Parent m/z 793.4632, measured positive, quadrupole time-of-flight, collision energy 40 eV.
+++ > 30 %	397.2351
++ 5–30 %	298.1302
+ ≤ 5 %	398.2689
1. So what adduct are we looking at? [2M+H]+
2. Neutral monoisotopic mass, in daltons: 396.2274
3. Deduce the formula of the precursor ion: C42H57N12O4+
4. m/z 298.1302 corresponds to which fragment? C15H16N5O2+
5. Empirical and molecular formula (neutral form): C21H28N6O2
6. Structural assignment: CC1CCN(C(=O)c2ccc(N3CCCC(c4cc(C(N)=O)[nH]n4)C3)nc2)CC1
